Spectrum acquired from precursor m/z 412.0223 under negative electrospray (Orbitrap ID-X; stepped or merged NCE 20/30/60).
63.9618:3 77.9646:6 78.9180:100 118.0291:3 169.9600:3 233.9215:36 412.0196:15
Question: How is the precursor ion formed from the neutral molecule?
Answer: [M-H]-
Question: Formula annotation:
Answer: C17H20BrNO4S
Question: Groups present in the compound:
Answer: alcohol; sulfonamide; benzene ring; aryl bromide
Question: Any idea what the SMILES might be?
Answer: Cc1ccc(C(CNS(=O)(=O)c2ccccc2Br)OCCO)cc1
